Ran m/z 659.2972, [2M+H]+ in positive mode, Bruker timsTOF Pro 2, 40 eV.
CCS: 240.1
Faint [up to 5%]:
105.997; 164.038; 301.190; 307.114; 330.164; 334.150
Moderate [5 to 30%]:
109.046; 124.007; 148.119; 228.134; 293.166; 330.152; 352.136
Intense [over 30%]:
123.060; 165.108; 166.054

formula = C16H24FNO3S
fragments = 166.054 C5H12NO3S+; 165.108 C11H14F+; 164.038 C5H10NO3S+; 124.007 C2H6NO3S+; 105.997 C2H4NO2S+
smiles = CC(C)S(=O)(=O)CC(=O)NC(c1cccc(F)c1)C(C)(C)C
